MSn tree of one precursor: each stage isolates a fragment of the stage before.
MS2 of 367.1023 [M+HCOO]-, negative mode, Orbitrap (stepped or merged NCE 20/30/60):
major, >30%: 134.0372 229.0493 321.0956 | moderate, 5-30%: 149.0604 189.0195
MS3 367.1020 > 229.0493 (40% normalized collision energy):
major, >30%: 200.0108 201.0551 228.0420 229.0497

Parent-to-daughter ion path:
C17H19O9- -(C4H10O5)-> C13H9O4-
Formula	C16H18O7
Smiles	CC1OC(CCO)CC2(O)C(=O)c3cccc(O)c3C(=O)C12O
Reported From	Streptomyces hebeiensis
